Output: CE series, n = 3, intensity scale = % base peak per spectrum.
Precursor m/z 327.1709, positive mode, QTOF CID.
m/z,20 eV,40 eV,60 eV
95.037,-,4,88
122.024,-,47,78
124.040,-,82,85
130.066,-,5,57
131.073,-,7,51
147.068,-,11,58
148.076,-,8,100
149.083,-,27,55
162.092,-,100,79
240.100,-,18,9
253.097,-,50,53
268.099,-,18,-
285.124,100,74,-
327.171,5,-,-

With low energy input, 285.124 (C16H17N2O3+) is the prominent product ion; with high energy input, 148.076 (C9H10NO+) is.
ADDUCT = [M+H]+
FRAGMENTS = 285.124 C16H17N2O3+, 268.099 C16H14NO3+, 253.097 C15H13N2O2+, 162.092 C10H12NO+, 149.083 C9H11NO+, 148.076 C9H10NO+, 147.068 C9H9NO+, 131.073 C9H9N+
FORMULA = C19H22N2O3
SMILES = C(C)(C)Oc1ccc(C(=O)N2CCCc3cc(OC)ccc32)cn1
NAME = 6-methoxy-1-[6-(propan-2-yloxy)pyridine-3-carbonyl]-1,2,3,4-tetrahydroquinoline
